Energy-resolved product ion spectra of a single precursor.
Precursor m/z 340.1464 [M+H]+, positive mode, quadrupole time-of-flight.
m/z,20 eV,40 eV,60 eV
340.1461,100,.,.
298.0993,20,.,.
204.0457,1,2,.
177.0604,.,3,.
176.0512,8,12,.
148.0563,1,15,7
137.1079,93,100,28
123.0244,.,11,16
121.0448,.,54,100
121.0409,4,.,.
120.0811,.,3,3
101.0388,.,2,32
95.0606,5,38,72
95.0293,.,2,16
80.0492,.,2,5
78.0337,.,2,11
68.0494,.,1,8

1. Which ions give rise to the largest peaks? 298.0993 C16H13FN3O2+; 176.0512 C10H7FNO+; 148.0563 C9H7FN+; 95.0606 C5H7N2+; 95.0293 C6H4F+; 78.0337 C5H4N+
2. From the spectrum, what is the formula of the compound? C19H18FN3O2
3. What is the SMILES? c1cc(-c2nc(CC(=O)N(c3cccnc3)C(C)C)co2)ccc1F
